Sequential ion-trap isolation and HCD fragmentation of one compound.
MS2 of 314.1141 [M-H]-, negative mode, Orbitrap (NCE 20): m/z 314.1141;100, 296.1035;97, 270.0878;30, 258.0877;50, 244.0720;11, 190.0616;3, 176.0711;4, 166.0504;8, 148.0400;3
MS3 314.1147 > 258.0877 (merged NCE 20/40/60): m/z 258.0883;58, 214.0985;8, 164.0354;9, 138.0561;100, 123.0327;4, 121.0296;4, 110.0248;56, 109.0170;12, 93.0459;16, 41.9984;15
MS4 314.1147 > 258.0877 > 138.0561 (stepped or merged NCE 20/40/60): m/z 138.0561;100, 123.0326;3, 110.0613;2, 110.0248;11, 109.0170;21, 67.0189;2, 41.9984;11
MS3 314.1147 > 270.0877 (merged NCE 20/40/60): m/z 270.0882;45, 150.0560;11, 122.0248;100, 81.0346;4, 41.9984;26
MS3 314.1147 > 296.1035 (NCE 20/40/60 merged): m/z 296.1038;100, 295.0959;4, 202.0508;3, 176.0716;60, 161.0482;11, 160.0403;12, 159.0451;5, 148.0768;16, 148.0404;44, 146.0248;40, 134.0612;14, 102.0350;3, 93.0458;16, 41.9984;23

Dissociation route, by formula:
C16H16N3O4- -(C3H4O)-> C13H12N3O3- -(C6H4N2O)-> C7H8NO2-
C16H16N3O4- -(C2H4O)-> C14H12N3O3-
C16H16N3O4- -(H2O)-> C16H14N3O3-
Question: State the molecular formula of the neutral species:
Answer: C16H17N3O4
Question: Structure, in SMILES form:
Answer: C12C(=O)N(C(C)C(=O)Nc3ccncc3)C(=O)C1C1CCC2O1
